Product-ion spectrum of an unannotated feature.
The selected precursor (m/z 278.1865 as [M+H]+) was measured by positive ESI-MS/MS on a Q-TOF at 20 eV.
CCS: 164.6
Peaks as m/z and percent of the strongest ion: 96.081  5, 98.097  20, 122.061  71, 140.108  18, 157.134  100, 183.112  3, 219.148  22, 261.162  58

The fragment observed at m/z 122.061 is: C7H8NO+
Proposed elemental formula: C15H23N3O2
What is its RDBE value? 6
Which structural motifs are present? amide
Elucidated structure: Cc1cc(C)c(C(=O)NC2(CC(N)=O)CCCCC2)[nH]1
